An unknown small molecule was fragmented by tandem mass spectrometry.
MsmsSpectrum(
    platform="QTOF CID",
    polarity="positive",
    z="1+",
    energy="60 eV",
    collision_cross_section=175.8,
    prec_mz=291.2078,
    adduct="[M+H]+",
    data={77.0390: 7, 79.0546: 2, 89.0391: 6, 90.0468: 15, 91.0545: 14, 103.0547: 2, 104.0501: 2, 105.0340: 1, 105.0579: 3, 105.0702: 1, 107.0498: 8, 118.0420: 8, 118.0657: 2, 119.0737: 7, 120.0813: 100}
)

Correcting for [M+H]+, the parent compound comes out at 291.2078 - 1.0073 = 290.2005 Da.
Tolerance 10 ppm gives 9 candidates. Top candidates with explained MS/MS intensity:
C10H26N8S +1.4 ppm, 1%
C17H26N2O2 +3.8 ppm, 100%
C12H24F2N6 -8.7 ppm, 16%
C10H23FN8O +9.1 ppm, 20%
Formula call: C17H26N2O2 | +3.8 ppm | RDBE 6
Peak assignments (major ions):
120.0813 C8H10N+, loss of C9H17NO2
119.0737 C8H9N+, loss of C9H18NO2
118.0420 C8H6O+, loss of C9H21N2O
107.0498 C7H7O+, loss of C10H20N2O
105.0579 C7H7N+, loss of C10H20NO2
91.0545 C7H7+, loss of C10H20N2O2; benzyl/tropylium
90.0468 C7H6+, loss of C10H21N2O2
89.0391 C7H5+, loss of C10H22N2O2
77.0390 C6H5+, loss of C11H22N2O2; phenyl
Explained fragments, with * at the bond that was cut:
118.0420 *Cc1ccc(C(*)=O)cc1
107.0498 *C(=O)c1ccc(*)cc1
91.0545 *Cc1ccc(*)cc1
90.0468 *Cc1ccc(*)cc1
What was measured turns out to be CNC(=O)c1ccc(CN(C(C)C)C2CCOCC2)cc1, i.e. C17H26N2O2.
